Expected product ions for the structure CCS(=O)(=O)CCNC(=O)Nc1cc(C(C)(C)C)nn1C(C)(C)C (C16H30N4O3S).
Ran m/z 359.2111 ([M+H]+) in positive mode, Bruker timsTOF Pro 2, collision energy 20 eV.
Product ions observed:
| m/z | rel. int. |
|---|---|
| 138.059 | 10 |
| 140.119 | 35 |
| 166.098 | 8 |
| 303.149 | 100 |
| 305.146 | 6 |
| 359.211 | 5 |
CCS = 190.8
